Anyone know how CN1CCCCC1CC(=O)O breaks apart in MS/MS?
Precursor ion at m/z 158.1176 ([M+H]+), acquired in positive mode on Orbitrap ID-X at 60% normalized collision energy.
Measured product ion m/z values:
| mass/charge | relative abundance |
| :-: | :-: |
| 42.0337 | 8 |
| 44.0493 | 13 |
| 65.0009 | 4 |
| 67.0539 | 4 |
| 70.0648 | 58 |
| 79.0539 | 4 |
| 80.0244 | 5 |
| 81.0696 | 4 |
| 98.0961 | 100 |
